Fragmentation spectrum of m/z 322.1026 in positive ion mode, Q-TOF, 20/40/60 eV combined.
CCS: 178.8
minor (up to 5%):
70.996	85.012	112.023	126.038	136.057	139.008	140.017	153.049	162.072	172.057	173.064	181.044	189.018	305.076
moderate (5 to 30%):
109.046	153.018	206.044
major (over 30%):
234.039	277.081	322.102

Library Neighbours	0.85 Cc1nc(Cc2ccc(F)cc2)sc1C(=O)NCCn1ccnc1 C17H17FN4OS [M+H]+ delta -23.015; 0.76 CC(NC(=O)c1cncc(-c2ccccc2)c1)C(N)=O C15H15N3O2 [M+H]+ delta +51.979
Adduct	[M+H]+
Candidate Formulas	C15H16FN3O2S (+1.9 ppm), C8H21Cl2N5O4 (-5.4 ppm), C17H17ClFNO2 (+6.7 ppm); 60 CHNOPSFCl formulas within 10 ppm
Formula	C15H16FN3O2S
Fragments	277.081 C14H14FN2OS+; 234.039 C12H9FNOS+; 206.044 C11H9FNS+; 109.046 C7H6F+
Diagnostic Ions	109.046 = fluorobenzyl
Smiles	Cc1nc(Cc2ccc(F)cc2)sc1C(=O)NC(C)C(N)=O
Name	2-({2-[(4-fluorophenyl)methyl]-4-methyl-1,3-thiazol-5-yl}formamido)propanamide
